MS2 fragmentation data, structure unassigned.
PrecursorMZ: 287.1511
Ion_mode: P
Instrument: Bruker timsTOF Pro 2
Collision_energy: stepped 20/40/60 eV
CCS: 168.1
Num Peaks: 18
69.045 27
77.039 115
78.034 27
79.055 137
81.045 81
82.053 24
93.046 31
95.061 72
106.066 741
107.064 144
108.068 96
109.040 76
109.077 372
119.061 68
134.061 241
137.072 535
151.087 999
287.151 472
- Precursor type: [M+H]+
- Neutral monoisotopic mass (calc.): 286.1430
- Key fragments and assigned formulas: 151.087 C8H11N2O+, 137.072 C7H9N2O+, 134.061 C8H8NO+, 109.077 C6H9N2+, 106.066 C7H8N+
- Molecular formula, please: C15H18N4O2
- Elucidated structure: Cc1nc(C(=O)NC2(c3ncc[nH]3)CCOC2)ccc1C
- Identify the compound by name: N-[3-(1H-imidazol-2-yl)oxolan-3-yl]-5,6-dimethylpyridine-2-carboxamide
